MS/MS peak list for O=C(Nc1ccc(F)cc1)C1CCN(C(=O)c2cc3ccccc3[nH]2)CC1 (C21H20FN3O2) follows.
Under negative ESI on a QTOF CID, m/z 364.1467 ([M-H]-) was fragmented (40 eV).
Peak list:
#1 364.144: 6 <C21H19FN3O2->
#2 253.099: 50 <C15H13N2O2->
#3 227.119: 16 <C14H15N2O->
#4 225.104: 9
#5 221.110: 77 <C12H14FN2O->
#6 210.092: 5 <C14H12NO->
#7 209.109: 15 <C14H13N2->
#8 204.082: 8
#9 185.070: 3 <C11H9N2O->
#10 159.056: 89 <C9H7N2O->
#11 141.046: 8 <C9H5N2->
#12 116.051: 91 <C8H6N->
#13 110.041: 100 <C6H5FN->
